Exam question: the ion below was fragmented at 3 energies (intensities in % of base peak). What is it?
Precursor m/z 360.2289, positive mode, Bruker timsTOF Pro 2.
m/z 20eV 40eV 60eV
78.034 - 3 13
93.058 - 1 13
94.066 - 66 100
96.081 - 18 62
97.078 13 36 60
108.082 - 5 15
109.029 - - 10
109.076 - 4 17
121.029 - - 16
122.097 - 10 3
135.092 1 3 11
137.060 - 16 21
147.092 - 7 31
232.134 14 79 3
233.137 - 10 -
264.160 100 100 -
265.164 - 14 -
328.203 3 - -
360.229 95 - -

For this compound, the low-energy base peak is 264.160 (C15H22NO3+) and the high-energy base peak is 94.066 (C6H8N+).
Question: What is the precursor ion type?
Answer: [M+H]+
Question: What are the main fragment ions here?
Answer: 264.160 C15H22NO3+, 232.134 C14H18NO2+, 147.092 C9H11N2+, 137.060 C8H9O2+, 135.092 C8H11N2+, 122.097 C8H12N+, 121.029 C7H5O2+, 109.076 C6H9N2+
Question: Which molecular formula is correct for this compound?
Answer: C20H29N3O3
Question: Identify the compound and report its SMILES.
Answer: CCOc1ccccc1OCCN1CC(OC)CC1c1nc(C)c(C)[nH]1
